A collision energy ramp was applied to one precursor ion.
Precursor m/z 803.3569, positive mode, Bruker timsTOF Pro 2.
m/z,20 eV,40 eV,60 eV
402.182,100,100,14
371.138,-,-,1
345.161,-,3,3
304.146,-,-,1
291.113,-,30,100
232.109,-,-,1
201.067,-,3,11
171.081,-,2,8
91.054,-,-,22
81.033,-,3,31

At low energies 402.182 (C24H24N3O3+) dominates the spectrum; 291.113 (C18H15N2O2+) does so at high energies.
1. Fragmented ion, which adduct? [2M+H]+
2. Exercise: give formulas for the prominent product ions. 402.182 C24H24N3O3+; 291.113 C18H15N2O2+; 201.067 C11H9N2O2+; 91.054 C7H7+; 81.033 C5H5O+
3. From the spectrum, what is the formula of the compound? C24H23N3O3
4. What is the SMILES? COc1ccc(-c2nn(Cc3ccccc3)cc2C(=O)N(C)Cc2ccco2)cc1
